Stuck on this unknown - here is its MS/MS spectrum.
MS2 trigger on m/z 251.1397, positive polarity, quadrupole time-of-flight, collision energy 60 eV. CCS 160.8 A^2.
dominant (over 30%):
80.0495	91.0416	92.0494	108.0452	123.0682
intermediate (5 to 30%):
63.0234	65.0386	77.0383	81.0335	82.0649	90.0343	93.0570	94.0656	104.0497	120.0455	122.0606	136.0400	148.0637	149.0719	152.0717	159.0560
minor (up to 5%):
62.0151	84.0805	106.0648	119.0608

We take [M+H]+, so the intact neutral weighs 251.1397 - 1.0073 = 250.1324 Da.
My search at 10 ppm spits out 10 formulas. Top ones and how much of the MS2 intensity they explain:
C13H18N2O3 +2.7 ppm, 99%
C8H19ClN6O +6.1 ppm, 29%
C7H19N6O2P +6.8 ppm, 60%
C11H15FN6 -7.2 ppm, 85%
Evidence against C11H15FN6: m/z 108.0452 is matched only by C6H6NO+ from C13H18N2O3.
Consensus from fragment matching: C13H18N2O3 (+2.7 ppm error, RDBE 6).
Sub-formulas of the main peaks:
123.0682 C7H9NO+, loss of C6H10NO2
108.0452 C6H6NO+, loss of C7H13NO2
94.0656 C6H8N+, loss of C7H11NO3
92.0494 C6H6N+, loss of C7H13NO3
91.0416 C6H5N+, loss of C7H14NO3
90.0343 C6H4N+, loss of C7H15NO3
80.0495 C5H6N+, loss of C8H13NO3
77.0383 C6H5+, loss of C7H14N2O3
63.0234 C5H3+, loss of C8H16N2O3
Fragments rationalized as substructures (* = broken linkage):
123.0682 *c1cc(C)nc(OC)c1
94.0656 *c1cc(*)nc(C)c1
92.0494 *c1cc(*)nc(C)c1
91.0416 *c1cc(*)nc(C)c1
Answer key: 1-(2-methoxy-6-methylpyridine-4-carbonyl)-5-methylpyrrolidin-3-ol (C13H18N2O3); SMILES c1(C(=O)N2CC(O)CC2C)cc(C)nc(OC)c1
